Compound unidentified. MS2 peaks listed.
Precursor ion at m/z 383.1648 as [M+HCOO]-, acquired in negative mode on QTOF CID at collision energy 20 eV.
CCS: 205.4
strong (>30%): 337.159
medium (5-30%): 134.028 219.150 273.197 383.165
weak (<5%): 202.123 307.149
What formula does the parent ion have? C18H27N2O5S-. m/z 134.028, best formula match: C4H8NO2S-. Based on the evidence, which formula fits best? C17H26N2O3S. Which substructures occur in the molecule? urea, benzene ring. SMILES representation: CC(C)(C)CC(NC(=O)NCC1CS(=O)(=O)C1)c1ccccc1.
